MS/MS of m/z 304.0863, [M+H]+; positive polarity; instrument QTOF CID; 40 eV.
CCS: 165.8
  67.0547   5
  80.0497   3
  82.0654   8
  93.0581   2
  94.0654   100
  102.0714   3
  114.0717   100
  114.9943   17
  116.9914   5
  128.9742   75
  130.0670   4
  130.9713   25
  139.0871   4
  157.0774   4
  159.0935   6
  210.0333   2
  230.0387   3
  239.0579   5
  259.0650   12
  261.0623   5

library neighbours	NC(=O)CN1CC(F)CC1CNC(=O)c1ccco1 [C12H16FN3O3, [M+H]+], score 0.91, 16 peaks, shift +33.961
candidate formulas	C12H15ClFN3O3 (+1.4 ppm), C13H10F5N3 (-1.5 ppm), C9H16ClF2N3O4 (-2.4 ppm), C18H10FN3O (-5.8 ppm), C12H15ClF5N (-7.6 ppm); 48 CHNOPSFCl formulas within 10 ppm
formula	C12H15ClFN3O3
fragments	259.0650 C11H13ClFN2O2+; 128.9742 C5H2ClO2+; 114.0717 C6H9FN+; 94.0654 C6H8N+; 82.0654 C5H8N+
groups	amide, tertiary amine, pyrrolidine, furan, aryl chloride
smiles	NC(=O)CN1CC(F)CC1CNC(=O)c1ccc(Cl)o1
